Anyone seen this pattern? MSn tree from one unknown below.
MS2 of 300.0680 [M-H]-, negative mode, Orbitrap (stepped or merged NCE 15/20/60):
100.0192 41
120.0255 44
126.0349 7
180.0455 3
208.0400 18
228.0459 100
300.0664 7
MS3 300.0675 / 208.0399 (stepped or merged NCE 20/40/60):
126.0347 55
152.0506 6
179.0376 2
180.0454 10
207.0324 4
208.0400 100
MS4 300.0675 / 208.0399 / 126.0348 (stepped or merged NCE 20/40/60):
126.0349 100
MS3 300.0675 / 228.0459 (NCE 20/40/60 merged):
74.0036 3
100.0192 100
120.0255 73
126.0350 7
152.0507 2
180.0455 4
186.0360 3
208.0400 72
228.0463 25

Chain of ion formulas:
C16H11FNO4-, minus C3H5FO2 gives C13H6NO2-
C16H11FNO4-, minus FH5O3 gives C16H6NO-
Predicted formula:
C16H12FNO4
Connectivity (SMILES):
CC(Oc1ccc(Oc2ccc(C#N)cc2F)cc1)C(=O)O
Proposed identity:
Cyhalofop
